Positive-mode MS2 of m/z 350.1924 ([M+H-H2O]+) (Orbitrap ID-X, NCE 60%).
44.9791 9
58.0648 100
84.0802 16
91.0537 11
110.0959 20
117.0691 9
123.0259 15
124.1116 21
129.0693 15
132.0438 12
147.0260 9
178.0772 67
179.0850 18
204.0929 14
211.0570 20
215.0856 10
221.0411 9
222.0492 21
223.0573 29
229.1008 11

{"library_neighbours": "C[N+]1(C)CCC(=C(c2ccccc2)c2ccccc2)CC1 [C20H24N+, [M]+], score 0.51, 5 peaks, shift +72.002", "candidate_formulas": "C20H27F2NO3 (-0.6 ppm), C23H26FNO2 (+2.5 ppm), C15H27F6NO2 (+3.0 ppm), C23H29NOS (-3.5 ppm); 21 CHNOPSFCl formulas within 5 ppm", "formula": "C23H29NOS", "fragments": "223.0573 C15H11S+; 222.0492 C15H10S+; 178.0772 C14H10+; 124.1116 C8H14N+; 58.0648 C3H8N+", "diagnostic_ions": "58.0648 = dimethyliminium", "rdbe": "10", "smiles": "c1ccc2c(c1)CSc1ccccc1C2(O)C1CCCCC1CN(C)C"}
